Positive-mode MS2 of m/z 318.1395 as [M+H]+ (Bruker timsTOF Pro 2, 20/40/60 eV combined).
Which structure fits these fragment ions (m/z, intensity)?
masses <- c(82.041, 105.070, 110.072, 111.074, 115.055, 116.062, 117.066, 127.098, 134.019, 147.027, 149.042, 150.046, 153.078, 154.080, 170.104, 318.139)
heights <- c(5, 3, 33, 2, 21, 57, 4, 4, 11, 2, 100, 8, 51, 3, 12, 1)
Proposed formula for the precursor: C15H20N5OS+
m/z 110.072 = C5H8N3+
Loss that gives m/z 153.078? C9H11NS
Which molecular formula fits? C15H19N5OS
Give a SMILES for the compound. O=C(NCCCc1nc[nH]n1)NC1CCSc2ccccc21
Record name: 1-(3,4-dihydro-2H-1-benzothiopyran-4-yl)-3-[3-(1H-1,2,4-triazol-3-yl)propyl]urea
